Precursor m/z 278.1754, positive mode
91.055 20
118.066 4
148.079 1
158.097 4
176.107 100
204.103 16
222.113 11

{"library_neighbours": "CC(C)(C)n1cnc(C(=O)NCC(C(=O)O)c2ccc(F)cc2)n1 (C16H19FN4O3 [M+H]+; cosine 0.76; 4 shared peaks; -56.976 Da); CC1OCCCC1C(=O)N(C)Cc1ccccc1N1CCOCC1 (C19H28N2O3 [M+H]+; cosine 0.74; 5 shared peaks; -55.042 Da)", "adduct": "[M+H]+", "formula": "C16H23NO3", "smiles": "CC(C)(C)OC(C(=O)N1CCC(O)C1)c1ccccc1", "instrument": "Bruker timsTOF Pro 2", "collision_energy": "stepped 20/40/60 eV", "ccs": "269.1"}
